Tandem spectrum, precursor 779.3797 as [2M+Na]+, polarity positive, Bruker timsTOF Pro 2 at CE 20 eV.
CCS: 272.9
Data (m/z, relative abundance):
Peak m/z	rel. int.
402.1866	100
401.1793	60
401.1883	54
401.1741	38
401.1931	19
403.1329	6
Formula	C23H26N2O3
